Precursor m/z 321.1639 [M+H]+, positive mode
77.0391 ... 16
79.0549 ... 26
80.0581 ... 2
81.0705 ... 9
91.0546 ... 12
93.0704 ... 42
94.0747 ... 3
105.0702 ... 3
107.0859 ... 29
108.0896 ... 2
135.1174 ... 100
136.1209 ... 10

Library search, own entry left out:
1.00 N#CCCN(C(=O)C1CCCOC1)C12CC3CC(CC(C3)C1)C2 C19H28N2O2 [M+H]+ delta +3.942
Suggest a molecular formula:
C17H24N2O2S
Loss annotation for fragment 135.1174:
C7H10N2O2S
Notes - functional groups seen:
amide; thioether
Write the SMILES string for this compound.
Cc1cc(NC(=O)C(C)SC23CC4CC(CC(C4)C2)C3)no1
Which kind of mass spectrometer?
Bruker timsTOF Pro 2
Which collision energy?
60 eV
CCS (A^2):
178.6
